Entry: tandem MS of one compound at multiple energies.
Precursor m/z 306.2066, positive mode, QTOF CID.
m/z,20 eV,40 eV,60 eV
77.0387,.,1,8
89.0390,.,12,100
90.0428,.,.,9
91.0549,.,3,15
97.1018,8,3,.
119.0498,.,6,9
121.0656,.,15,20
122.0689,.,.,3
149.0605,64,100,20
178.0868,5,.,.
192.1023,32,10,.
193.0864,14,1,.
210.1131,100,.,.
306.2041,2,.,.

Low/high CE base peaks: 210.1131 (C11H16NO3+) / 89.0390 (C7H5+).
Adduct	[M+H]+
Fragments	210.1131 C11H16NO3+; 193.0864 C11H13O3+; 192.1023 C11H14NO2+; 149.0605 C9H9O2+; 121.0656 C8H9O+; 91.0549 C7H7+; 89.0390 C7H5+
Formula	C18H27NO3
Smiles	O(CCNC(=O)c1cccc(COC)c1)C1CCCCC1C
